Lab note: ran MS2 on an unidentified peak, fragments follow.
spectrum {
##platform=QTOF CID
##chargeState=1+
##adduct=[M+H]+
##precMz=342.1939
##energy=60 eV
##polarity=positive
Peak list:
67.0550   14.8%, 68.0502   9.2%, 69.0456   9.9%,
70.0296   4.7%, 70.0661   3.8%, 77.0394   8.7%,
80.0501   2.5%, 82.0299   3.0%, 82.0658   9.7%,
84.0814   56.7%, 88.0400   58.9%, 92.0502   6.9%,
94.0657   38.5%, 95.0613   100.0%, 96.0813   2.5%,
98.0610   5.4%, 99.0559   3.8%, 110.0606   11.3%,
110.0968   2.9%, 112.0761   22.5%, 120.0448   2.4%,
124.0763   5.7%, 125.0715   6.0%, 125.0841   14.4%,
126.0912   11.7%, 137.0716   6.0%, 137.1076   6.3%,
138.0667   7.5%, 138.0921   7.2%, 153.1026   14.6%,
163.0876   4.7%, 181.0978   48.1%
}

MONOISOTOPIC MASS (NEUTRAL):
341.1852
Formula, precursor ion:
C18H24N5O2+
Label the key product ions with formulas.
181.0978 C9H13N2O2+, 112.0761 C6H10NO+, 95.0613 C5H7N2+, 94.0657 C6H8N+, 84.0814 C5H10N+
Composition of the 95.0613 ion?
C5H7N2+
Loss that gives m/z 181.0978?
C9H11N3
Diagnostic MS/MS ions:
84.0814 = tetrahydropyridinium (piperidine type)
State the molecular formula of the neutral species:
C18H23N5O2
Note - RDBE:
10
Detected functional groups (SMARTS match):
amide; urea; benzene ring; piperidine; pyrazole
Structure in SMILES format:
O=C(NCCn1cccn1)C1CCCN(C(=O)Nc2ccccc2)C1
